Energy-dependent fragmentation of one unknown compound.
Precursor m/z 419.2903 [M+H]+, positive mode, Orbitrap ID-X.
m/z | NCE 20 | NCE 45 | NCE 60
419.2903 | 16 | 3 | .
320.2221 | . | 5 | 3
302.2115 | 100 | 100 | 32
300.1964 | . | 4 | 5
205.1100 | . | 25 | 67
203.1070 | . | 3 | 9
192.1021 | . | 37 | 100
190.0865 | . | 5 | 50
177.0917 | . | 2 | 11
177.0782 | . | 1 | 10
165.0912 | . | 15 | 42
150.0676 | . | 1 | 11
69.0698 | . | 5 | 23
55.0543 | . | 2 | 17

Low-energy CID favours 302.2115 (C19H28NO2+), whereas high-energy CID favours 192.1021 (C11H14NO2+).
Identify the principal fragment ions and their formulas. 302.2115 C19H28NO2+; 205.1100 C12H15NO2+; 192.1021 C11H14NO2+; 190.0865 C11H12NO2+; 177.0917 C11H13O2+; 165.0912 C10H13O2+; 150.0676 C9H10O2+; 69.0698 C5H9+
Proposed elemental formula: C24H38N2O4
SMILES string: COc1cc2c(cc1OC)C1CC(OC(=O)C(N)C(C)C)C(CC(C)C)CN1CC2
What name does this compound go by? Valbenazine
